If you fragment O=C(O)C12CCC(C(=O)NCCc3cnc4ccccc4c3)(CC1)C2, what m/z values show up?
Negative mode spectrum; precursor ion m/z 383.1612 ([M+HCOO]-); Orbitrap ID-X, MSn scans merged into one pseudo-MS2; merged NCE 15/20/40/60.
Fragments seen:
#1 41.9981:189
#2 122.0607:42
#3 138.0921:68
#4 142.0657:200
#5 337.1557:999
